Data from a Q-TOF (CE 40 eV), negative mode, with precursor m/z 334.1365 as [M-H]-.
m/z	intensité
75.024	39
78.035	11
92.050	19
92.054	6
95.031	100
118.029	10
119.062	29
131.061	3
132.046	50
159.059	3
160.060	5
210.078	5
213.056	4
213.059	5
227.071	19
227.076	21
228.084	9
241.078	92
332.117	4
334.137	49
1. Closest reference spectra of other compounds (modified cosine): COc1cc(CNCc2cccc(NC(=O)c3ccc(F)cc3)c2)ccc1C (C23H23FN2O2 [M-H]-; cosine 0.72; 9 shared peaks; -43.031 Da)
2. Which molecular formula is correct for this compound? C20H18FN3O
3. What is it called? 3-fluoro-N-[3-({[(pyridin-4-yl)methyl]amino}methyl)phenyl]benzamide
4. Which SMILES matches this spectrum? O=C(Nc1cccc(CNCc2ccncc2)c1)c1cccc(F)c1
